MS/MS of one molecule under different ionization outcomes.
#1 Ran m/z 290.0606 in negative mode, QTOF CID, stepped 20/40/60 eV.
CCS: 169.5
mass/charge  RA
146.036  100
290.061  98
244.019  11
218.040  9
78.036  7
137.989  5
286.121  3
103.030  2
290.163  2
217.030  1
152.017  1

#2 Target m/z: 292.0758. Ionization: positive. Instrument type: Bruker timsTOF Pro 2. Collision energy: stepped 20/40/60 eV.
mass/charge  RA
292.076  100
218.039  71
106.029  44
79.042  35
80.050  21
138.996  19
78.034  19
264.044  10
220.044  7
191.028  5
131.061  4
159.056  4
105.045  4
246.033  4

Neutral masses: 291.0679 from 290.0606 as [M-H]-; 291.0685 from 292.0758 as [M+H]+.
Q: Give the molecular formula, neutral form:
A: C13H13N3O3S
Q: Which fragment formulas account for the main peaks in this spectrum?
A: from the [M+H]+ precursor, 218.039 C10H8N3OS+; 138.996 C5H3N2OS+; 106.029 C6H4NO+; 80.050 C5H6N+; 79.042 C5H5N+
Q: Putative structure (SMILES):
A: CCOC(=O)Cc1csc(NC(=O)c2ccncc2)n1
Q: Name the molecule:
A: ethyl 2-[2-(pyridine-4-amido)-1,3-thiazol-4-yl]acetate
